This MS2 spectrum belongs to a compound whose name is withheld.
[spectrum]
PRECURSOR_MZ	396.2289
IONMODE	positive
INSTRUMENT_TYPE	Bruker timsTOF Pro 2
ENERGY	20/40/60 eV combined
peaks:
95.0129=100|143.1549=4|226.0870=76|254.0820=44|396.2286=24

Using [M+H]+, the arithmetic 396.2289 - 1.0073 gives 395.2216 Da for M.
Exam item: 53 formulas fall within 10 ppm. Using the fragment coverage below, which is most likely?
C16H29N9OS +0.1 ppm, 100%
C23H29N3O3 +1.9 ppm, 100%
C13H27F2N9O3 +2.9 ppm, 100%
C18H30ClN7O +4.0 ppm, 100%
C18H27F2N7O -7.3 ppm, 80%
Result: C23H29N3O3 (+1.9 ppm, RDBE 11). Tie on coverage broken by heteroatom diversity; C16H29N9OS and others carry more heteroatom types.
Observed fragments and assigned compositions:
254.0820 C15H12NO3+, loss of C8H18N2
226.0870 C14H12NO2+, loss of C9H18N2O
143.1549 C8H19N2+, loss of C15H11NO3
95.0129 C5H3O2+, loss of C18H27N3O
Candidate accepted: c1ccc2c(c1)CC(C(=O)N1CCC(N(CC)CC)C1)N(C(=O)c1ccco1)C2, C23H29N3O3.
